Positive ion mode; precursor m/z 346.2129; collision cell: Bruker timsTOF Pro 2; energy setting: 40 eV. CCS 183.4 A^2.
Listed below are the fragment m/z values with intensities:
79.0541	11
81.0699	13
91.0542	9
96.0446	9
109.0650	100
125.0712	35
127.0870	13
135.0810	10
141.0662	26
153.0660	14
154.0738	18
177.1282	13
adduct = [M+H]+
formula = C19H27N3O3
name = 6-{[2-(5-ethylfuran-2-yl)azepan-1-yl]methyl}-1,3-dimethyl-1,2,3,4-tetrahydropyrimidine-2,4-dione
smiles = C(C)c1ccc(C2CCCCCN2Cc2cc(=O)n(C)c(=O)n2C)o1
